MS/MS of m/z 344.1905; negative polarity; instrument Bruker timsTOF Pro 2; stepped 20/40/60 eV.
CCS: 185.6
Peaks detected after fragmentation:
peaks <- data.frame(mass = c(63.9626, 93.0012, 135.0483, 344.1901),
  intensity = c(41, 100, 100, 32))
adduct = [M-H]-
formula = C17H31NO4S
smiles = CCOC1CC(NC(=O)C(C)S(=O)(=O)C(C)C)C12CCCCC2
